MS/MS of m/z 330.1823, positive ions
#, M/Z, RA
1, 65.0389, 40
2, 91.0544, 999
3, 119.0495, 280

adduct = [M+H]+
formula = C18H23N3O3
fragments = 119.0495 C8H7O+, 91.0544 C7H7+, 65.0389 C5H5+
smiles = COCc1nc(C2CCCCCN2C(=O)c2cccc(C)c2)no1
instrument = Bruker timsTOF Pro 2
collision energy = 60 eV
ccs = 179.2
